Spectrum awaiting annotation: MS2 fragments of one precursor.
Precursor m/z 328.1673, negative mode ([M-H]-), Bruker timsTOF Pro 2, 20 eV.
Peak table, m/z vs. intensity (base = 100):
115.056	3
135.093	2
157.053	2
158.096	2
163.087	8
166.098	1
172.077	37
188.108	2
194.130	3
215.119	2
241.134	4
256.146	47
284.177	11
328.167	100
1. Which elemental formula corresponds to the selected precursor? C18H22N3O3-
2. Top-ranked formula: C18H23N3O3
3. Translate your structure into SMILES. CCn1cc(C(=O)N(C)Cc2ccc(C(=O)O)cc2)c(C(C)C)n1
